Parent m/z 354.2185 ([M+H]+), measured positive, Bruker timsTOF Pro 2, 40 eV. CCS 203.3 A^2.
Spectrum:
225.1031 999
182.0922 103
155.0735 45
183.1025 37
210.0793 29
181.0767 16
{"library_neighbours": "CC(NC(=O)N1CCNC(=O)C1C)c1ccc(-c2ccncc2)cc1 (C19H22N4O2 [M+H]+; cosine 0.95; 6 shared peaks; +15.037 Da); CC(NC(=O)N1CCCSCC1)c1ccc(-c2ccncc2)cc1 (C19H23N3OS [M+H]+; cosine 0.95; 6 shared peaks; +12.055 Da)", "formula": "C21H27N3O2", "name": "4-methoxy-2-methyl-N-{1-[4-(pyridin-4-yl)phenyl]ethyl}piperidine-1-carboxamide", "smiles": "COC1CCN(C(=O)NC(C)c2ccc(-c3ccncc3)cc2)C(C)C1"}
